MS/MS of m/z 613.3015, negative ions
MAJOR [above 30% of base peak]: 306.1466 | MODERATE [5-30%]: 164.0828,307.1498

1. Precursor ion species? [2M-H]-
2. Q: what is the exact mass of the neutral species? 307.1532
3. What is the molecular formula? C15H21N3O4
4. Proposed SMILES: O=C(O)CC1(NC(=O)C2CC2c2cncn2C)CCCOC1
5. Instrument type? Bruker timsTOF Pro 2
6. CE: 40 eV
7. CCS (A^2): 238.3
